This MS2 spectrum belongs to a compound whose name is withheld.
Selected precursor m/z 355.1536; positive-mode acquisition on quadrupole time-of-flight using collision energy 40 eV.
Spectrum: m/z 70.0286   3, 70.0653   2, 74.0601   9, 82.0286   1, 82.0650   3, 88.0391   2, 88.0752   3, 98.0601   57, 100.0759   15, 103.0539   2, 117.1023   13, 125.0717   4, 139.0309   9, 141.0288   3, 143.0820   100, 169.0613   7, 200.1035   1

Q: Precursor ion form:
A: [M+H]+
Q: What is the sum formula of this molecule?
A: C16H23ClN4O3
Q: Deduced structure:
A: C(Cc1cccc(Cl)c1)NC(=O)N1CCOC(CNC(=O)NC)C1
Q: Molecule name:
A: N-[2-(3-chlorophenyl)ethyl]-2-{[(methylcarbamoyl)amino]methyl}morpholine-4-carboxamide
